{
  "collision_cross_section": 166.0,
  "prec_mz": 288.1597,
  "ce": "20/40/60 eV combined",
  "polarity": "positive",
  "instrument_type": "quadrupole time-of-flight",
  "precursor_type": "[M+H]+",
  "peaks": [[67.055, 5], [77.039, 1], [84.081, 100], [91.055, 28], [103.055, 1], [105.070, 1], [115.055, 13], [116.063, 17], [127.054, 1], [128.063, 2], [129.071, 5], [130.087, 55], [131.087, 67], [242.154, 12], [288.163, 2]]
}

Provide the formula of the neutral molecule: C17H21NO3. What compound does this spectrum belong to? 1-[2-(3-cyclopropylphenyl)acetamido]cyclopentane-1-carboxylic acid. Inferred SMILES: O=C(Cc1cccc(C2CC2)c1)NC1(C(=O)O)CCCC1.
